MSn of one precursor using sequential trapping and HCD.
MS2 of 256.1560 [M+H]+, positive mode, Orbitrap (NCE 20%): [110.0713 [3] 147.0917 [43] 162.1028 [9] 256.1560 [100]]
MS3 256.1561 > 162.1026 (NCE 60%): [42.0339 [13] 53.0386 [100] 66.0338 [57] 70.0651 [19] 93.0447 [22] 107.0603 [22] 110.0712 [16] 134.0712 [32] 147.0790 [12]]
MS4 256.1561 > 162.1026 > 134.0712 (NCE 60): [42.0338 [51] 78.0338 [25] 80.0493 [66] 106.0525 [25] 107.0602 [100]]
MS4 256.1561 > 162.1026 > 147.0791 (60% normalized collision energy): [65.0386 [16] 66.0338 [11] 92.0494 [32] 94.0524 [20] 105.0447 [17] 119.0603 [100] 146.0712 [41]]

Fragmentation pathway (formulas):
C14H18N5+ -(C5H6N2)-> C9H12N3+ -(C2H4)-> C7H8N3+
C14H18N5+ -(C5H6N2)-> C9H12N3+ -(CH3)-> C8H9N3+
Based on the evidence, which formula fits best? C14H17N5. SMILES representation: Cc1cc(NC2CCN(c3ccccn3)C2)ncn1.
